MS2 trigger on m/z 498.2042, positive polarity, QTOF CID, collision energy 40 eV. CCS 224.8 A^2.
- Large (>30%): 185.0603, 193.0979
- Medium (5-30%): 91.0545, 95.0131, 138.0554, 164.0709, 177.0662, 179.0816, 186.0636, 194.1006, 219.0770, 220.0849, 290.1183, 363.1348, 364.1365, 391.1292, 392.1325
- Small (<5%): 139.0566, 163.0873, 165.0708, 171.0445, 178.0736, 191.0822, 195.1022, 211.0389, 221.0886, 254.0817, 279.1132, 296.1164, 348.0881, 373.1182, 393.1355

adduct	[M+H]+
formula	C29H27N3O5
smiles	O=C(NCc1ccccc1)c1cc2ccccc2cc1OCC(=O)N1CCN(C(=O)c2ccco2)CC1
